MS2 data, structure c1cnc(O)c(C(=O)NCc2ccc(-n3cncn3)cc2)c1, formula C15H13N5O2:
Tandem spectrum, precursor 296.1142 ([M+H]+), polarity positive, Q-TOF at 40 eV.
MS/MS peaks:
m/z & Relative intensity & ion \\
104.050 & 7 & C7H6N+ \\
122.024 & 9 & C6H4NO2+ \\
131.061 & 23 &  \\
146.072 & 3 & C8H8N3+ \\
158.072 & 7 & C9H8N3+ \\
159.080 & 14 &  \\
175.099 & 100 & C9H11N4+ \\
